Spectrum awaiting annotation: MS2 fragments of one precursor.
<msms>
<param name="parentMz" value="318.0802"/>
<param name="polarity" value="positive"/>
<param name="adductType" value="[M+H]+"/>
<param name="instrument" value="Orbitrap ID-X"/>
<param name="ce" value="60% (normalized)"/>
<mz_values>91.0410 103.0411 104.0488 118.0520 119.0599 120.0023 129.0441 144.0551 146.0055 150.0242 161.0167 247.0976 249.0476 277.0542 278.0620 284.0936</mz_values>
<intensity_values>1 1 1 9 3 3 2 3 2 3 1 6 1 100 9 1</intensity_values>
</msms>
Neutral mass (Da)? 317.0735
Precursor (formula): C17H12N5S+
Annotated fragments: 278.0620 C15H10N4S+; 277.0542 C15H9N4S+; 247.0976 C15H11N4+
Ion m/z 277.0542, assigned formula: C15H9N4S+
The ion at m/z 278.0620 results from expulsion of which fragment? C2H2N
State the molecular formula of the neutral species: C17H11N5S
What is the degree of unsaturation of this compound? 15
Please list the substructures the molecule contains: nitrile; thioether; benzene ring; pyrimidine
Write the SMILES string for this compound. N#CCSc1nc2ccccc2c2nc(-c3ccccc3)nn12
